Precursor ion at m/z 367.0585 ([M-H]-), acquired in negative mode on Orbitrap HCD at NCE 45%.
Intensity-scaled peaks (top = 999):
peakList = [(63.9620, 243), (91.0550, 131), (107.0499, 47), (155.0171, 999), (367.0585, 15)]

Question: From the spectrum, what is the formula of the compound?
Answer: C19H16N2O2S2
Question: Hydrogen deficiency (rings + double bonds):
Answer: 13
Question: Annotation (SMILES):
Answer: Cc1ccc(S(=O)(=O)Nc2cc(-c3ccc(C#N)s3)ccc2C)cc1
